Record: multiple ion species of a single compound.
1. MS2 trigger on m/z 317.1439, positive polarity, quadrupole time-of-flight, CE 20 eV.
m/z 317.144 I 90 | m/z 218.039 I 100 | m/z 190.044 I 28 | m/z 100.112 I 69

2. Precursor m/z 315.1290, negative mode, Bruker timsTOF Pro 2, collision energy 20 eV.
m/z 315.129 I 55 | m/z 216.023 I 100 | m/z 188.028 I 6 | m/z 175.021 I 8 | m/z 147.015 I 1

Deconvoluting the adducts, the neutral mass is 316.1366 from 317.1439 as [M+H]+; 316.1363 from 315.1290 as [M-H]-.
1. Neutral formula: C16H20N4OS
2. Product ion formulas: from the [M-H]- precursor, 216.023 C10H6N3OS-; 188.028 C9H6N3S-
3. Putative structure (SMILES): CC1CCCN(C(=O)CSc2nnc(-c3ccccc3)[nH]2)C1
